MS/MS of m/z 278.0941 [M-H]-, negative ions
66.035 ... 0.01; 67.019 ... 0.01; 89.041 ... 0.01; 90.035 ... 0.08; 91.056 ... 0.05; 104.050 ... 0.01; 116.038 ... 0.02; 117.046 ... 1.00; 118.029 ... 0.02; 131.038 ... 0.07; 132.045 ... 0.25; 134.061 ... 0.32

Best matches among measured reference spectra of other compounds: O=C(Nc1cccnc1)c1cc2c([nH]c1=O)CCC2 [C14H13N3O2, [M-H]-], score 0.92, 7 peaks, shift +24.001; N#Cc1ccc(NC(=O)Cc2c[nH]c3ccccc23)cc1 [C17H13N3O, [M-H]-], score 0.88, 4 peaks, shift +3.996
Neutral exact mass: 279.1008
Possible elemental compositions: C9H18F4NO2P (+0.9 ppm), C11H16F3N3S (-1.2 ppm), C16H13N3O2 (+2.1 ppm), C10H15F2N3O4 (-6.0 ppm), C9H18FN5S2 (+9.4 ppm); 24 CHNOPSFCl formulas within 10 ppm
Formula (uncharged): C16H13N3O2
Tentative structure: O=C(Nc1cccc2c1CCO2)c1cnn2ccccc12
MS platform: Bruker timsTOF Pro 2
Energy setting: 60 eV
Collision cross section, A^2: 166.5
